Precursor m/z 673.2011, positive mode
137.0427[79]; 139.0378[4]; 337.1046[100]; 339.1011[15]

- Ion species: [2M+H]+
- Neutral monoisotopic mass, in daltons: 336.0966
- Formula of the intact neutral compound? C16H20N2O2S2
- SMILES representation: c1cc(CNCc2ccc(SC)cc2)cc(S(=O)(=O)NC)c1
- Instrument: Bruker timsTOF Pro 2
- Which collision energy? 20 eV
- CCS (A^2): 242.6
